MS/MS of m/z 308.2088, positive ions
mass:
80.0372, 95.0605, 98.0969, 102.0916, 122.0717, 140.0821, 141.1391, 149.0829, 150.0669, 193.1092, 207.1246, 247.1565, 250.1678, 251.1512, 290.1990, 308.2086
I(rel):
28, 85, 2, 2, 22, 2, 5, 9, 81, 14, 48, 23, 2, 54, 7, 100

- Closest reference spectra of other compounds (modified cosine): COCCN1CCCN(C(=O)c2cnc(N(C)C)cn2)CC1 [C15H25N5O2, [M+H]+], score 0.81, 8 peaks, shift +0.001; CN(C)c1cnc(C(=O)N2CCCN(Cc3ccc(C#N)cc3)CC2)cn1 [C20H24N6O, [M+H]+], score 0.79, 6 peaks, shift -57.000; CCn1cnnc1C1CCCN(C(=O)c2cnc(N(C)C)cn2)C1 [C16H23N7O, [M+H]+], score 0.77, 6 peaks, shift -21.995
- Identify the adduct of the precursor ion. [M+H]+
- What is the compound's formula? C15H25N5O2
- Connectivity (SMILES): C1C(C)N(CCO)C(C)CN1C(=O)c1cnc(N(C)C)cn1
- MS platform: Bruker timsTOF Pro 2
- CE: 20/40/60 eV combined
- CCS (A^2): 178.8
